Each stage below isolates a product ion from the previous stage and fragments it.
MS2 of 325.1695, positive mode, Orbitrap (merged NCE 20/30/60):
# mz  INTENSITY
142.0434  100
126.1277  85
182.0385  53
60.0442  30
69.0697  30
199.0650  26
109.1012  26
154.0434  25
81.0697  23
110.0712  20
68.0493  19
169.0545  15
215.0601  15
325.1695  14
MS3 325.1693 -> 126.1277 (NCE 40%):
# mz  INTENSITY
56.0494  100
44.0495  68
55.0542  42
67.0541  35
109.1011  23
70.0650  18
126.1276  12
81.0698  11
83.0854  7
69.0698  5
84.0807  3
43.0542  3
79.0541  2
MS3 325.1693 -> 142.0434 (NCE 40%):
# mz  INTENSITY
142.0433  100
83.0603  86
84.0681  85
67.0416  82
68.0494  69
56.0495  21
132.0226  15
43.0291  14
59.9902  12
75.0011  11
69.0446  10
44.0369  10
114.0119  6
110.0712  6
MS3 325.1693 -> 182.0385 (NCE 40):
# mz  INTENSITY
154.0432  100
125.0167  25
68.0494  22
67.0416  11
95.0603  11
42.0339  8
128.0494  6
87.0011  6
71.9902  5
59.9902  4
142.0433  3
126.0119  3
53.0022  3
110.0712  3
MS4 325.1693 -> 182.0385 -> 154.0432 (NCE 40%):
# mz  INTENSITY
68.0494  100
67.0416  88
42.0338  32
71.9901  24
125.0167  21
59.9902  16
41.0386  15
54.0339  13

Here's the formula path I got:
C15H25N4O2S+ -(C7H9N3O2S)-> C8H16N+
C15H25N4O2S+ -(C10H17NO2)-> C5H8N3S+
C15H25N4O2S+ -(C8H17NO)-> C7H8N3OS+ -(CO)-> C6H8N3S+
ADDUCT	[M+H]+
FORMULA	C15H24N4O2S
SMILES	CC1CCCC(NC(=O)C[S+]([O-])c2n[nH]c(C3CC3)n2)C1C
